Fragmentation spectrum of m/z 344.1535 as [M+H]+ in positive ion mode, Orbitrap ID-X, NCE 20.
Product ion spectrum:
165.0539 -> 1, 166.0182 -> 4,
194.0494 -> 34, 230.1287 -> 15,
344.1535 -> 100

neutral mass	343.1467
candidate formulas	C17H21N5OS (-1.3 ppm), C17H27ClNO2P (-1.7 ppm), C19H22ClN3O (+3.2 ppm), C14H27F2NO2S2 (+3.2 ppm), C9H20ClF2N9O (+4.3 ppm); 22 CHNOPSFCl formulas within 5 ppm
formula	C17H21N5OS
fragments	194.0494 C7H8N5S+; 166.0182 C5H4N5S+
smiles	Cc1ccc(C(C)C)c(OCCSc2nc3ncnc(N)c3[nH]2)c1
